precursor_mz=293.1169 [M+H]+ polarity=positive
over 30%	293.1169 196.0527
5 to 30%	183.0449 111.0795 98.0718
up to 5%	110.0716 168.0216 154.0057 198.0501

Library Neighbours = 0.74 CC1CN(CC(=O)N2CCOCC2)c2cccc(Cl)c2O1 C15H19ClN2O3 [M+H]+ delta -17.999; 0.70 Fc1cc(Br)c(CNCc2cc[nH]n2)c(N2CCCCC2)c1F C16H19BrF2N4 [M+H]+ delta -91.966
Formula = C14H17ClN4O
Fragments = 196.0527 C10H11ClNO+, 110.0716 C5H8N3+, 98.0718 C4H8N3+
Smiles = CCn1nncc1CN1CC(C)Oc2c(Cl)cccc21
Instrument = Bruker timsTOF Pro 2
Collision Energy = 20 eV
Ccs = 170.6
